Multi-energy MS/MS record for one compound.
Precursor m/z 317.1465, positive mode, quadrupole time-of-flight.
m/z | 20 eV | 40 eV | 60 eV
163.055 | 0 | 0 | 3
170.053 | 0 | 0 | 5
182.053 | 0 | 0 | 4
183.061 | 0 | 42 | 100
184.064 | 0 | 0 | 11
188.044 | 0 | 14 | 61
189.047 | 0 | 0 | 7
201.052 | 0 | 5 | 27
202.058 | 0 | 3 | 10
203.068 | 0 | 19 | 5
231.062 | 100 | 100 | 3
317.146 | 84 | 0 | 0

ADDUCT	[M+H]+
FORMULA	C18H18F2N2O
SMILES	Cc1cc(F)ccc1-c1ccc(C(=O)N2CCC(N)C2)cc1F
